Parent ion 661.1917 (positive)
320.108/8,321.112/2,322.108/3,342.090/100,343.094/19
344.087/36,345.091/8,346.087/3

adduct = [2M+Na]+
formula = C14H22ClNO3S
instrument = Bruker timsTOF Pro 2
collision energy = 20 eV
ccs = 256.3
